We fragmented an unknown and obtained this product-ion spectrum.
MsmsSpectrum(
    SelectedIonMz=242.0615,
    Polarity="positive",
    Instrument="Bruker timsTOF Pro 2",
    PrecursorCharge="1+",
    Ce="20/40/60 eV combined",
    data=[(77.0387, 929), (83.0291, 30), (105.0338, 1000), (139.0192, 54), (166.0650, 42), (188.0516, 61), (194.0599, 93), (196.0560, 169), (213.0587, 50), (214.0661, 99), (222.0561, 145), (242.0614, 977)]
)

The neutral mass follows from [M+H-CH3OH]+ as 242.0615 + 31.0189 = 273.0804 Da.
Filtering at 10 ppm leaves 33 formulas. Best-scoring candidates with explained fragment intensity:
C6H14F2N5O3P +0.8 ppm, 84%
C15H12FNO3 +1.2 ppm, 92%
C12H13F2NO4 -3.0 ppm, 83%
C9H13FN5O2P +4.9 ppm, 81%
Fragment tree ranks C15H12FNO3 first (+1.2 ppm, RDBE 10).
So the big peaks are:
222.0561 C14H8NO2+, loss of hydrogen fluoride (FH)
214.0661 C13H9FNO+, loss of carbon monoxide (CO)
213.0587 C13H8FNO+, loss of CHO
196.0560 C13H7FN+, loss of formic acid (or H2O + CO) (CH2O2)
194.0599 C13H8NO+, loss of CHFO
166.0650 C12H8N+, loss of C2HFO2
139.0192 C7H4FO2+, loss of C7H5N
105.0338 C7H5O+, loss of C7H4FNO; benzoyl
77.0387 C6H5+, loss of C8H4FNO2; phenyl
Parts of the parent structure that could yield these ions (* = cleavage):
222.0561 *C(=O)c1ccc(*)c(NC(=O)c2ccccc2)c1
214.0661 *c1ccc(F)c(NC(=O)c2ccccc2)c1
213.0587 *c1ccc(F)c(NC(=O)c2ccccc2)c1
194.0599 *c1ccc(*)c(NC(=O)c2ccccc2)c1
Annotated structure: methyl 3-benzamido-4-fluorobenzoate (C15H12FNO3), COC(=O)c1ccc(F)c(NC(=O)c2ccccc2)c1
